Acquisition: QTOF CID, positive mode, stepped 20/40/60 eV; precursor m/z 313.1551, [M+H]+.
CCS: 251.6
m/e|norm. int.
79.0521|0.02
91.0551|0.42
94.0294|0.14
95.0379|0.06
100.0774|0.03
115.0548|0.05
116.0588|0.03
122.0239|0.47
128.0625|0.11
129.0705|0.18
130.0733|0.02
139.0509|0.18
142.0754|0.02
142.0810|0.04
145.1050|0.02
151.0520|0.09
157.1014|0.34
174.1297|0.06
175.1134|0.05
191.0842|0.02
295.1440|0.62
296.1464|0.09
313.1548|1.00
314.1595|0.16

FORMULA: C18H20N2O3
SMILES: O=C(c1cc[nH]c(=O)c1)N1CCCC1(CO)Cc1ccccc1
